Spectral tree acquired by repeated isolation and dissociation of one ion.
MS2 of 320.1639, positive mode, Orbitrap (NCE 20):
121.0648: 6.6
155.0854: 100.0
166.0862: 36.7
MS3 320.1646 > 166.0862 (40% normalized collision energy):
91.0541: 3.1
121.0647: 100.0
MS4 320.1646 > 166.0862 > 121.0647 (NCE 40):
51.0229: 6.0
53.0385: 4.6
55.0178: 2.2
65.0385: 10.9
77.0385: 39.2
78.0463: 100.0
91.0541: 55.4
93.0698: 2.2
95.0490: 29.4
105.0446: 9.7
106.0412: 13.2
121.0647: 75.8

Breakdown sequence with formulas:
C21H22NO2+ -(C12H10)-> C9H12NO2+ -(CH3NO)-> C8H9O+
Adduct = [M+H]+
Formula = C21H21NO2
Name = 2-(4-methoxyphenyl)-N-[1-(2-naphthyl)ethyl]acetamide
Smiles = COc1ccc(CC(=O)NC(C)c2ccc3ccccc3c2)cc1
